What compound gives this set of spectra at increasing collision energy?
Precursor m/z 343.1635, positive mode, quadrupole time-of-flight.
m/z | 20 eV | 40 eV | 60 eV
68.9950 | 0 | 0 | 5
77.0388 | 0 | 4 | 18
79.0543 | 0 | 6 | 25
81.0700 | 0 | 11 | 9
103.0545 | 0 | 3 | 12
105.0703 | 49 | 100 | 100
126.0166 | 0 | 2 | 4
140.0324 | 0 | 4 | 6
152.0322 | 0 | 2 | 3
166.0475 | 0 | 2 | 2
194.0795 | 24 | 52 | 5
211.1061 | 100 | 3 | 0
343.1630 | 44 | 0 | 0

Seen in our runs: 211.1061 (C8H14F3N2O+) tops the low-energy scan, 105.0703 (C8H9+) tops the high-energy scan.
PRECURSOR_TYPE:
[M+H]+
Write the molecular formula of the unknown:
C17H21F3N2O2
Which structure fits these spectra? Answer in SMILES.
Cc1ccc(CC(=O)NCC2CCN(C(=O)C(F)(F)F)CC2)cc1
